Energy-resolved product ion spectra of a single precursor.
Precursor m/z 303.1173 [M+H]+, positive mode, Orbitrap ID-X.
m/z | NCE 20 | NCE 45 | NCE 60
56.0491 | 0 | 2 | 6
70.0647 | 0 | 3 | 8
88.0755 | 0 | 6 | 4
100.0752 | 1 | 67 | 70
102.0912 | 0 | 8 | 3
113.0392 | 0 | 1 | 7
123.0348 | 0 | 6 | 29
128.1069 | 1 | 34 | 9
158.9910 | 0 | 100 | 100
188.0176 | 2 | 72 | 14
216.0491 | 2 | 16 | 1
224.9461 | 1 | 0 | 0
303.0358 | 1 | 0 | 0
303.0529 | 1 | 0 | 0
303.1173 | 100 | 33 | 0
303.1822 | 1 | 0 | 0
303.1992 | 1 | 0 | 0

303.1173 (C13H20FN2O3S+) dominates at low energy and 158.9910 (C6H4FO2S+) at high energy.
{"formula": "C13H19FN2O3S", "smiles": "O=S(=O)(NCCCN1CCOCC1)c1ccccc1F"}
